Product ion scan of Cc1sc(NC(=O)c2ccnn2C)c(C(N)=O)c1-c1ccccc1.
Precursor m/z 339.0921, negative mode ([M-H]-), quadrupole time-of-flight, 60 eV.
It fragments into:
81.047 6 C4H5N2-
115.056 7
119.050 14
128.050 3
159.031 4
170.003 6
171.030 3
183.012 100
184.025 4
214.033 18 C12H8NOS-
225.059 5
265.041 3
266.041 9
278.060 3
319.068 3
